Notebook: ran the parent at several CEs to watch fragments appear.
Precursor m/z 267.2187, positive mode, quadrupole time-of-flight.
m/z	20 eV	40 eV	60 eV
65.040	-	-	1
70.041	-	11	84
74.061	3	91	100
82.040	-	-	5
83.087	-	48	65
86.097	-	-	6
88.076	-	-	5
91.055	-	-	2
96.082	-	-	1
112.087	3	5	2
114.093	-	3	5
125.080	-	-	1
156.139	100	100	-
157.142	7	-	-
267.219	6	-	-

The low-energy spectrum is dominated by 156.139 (C9H18NO+), the high-energy spectrum by 74.061 (C3H8NO+).
Adduct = [M+H]+
Fragments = 156.139 C9H18NO+; 83.087 C6H11+; 74.061 C3H8NO+; 70.041 C2H4N3+
Formula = C14H26N4O
Smiles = CC(C)n1ncnc1CN(CCO)C1CCCCC1
Name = 2-[cyclohexyl({[1-(propan-2-yl)-1H-1,2,4-triazol-5-yl]methyl})amino]ethan-1-ol
